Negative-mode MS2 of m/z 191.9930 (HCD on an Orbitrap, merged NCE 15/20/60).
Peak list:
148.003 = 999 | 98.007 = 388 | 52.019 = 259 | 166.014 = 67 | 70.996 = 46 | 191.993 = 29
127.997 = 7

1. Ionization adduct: [M-H]-
2. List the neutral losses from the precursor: CO2 (carbon dioxide) to 148.003
3. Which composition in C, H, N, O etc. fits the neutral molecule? C6H5F2NO2S
4. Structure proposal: Cc1csc(C(F)(F)C(=O)O)n1
